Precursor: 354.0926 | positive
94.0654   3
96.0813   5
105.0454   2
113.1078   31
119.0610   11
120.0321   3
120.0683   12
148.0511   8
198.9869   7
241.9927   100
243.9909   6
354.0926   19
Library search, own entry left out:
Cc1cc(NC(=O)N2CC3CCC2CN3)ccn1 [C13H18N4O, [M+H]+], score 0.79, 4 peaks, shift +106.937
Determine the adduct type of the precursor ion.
[M+H]+
What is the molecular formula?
C14H20BrN5O
Q: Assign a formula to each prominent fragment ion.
241.9927 C8H9BrN3O+; 198.9869 C7H8BrN2+; 120.0683 C7H8N2+; 119.0610 C7H7N2+; 113.1078 C6H13N2+; 96.0813 C6H10N+; 94.0654 C6H8N+
Assigned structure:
CN(C)c1cc(NC(=O)N2CC3CCC2CN3)ncc1Br
Instrument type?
Bruker timsTOF Pro 2
Which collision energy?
20/40/60 eV combined
Collision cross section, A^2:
179.0
